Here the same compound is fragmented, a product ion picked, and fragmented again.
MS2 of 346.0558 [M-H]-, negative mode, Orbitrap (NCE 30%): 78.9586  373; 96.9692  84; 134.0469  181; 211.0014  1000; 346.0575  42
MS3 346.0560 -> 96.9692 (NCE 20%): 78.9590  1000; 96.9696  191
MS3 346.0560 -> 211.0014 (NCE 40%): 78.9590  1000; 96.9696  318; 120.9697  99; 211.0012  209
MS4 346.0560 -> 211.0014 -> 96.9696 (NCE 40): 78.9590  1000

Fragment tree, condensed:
C10H13N5O7P- -(C10H11N5O3)-> H2O4P-
C10H13N5O7P- -(C5H5N5)-> C5H8O7P- -(C5H6O3)-> H2O4P-
{"formula": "C10H14N5O7P", "class": "Nucleosides, nucleotides, and analogues > Ribonucleoside 3'-phosphates", "smiles": "Nc1ncnc2c1ncn2C1OC(CO)C(OP(=O)(O)O)C1O", "name": "3'-Adenylic acid"}
